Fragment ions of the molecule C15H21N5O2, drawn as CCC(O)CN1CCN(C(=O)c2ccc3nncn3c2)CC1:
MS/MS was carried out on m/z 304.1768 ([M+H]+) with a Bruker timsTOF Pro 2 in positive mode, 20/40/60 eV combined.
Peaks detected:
91.030:10 96.056:2 118.041:5 119.024:25 120.056:4 141.139:2 146.035:73 148.051:6 157.134:2 189.078:9 215.093:15 243.124:6 244.121:8 261.135:6 286.167:27 304.177:100
Ion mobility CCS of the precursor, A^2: 182.4
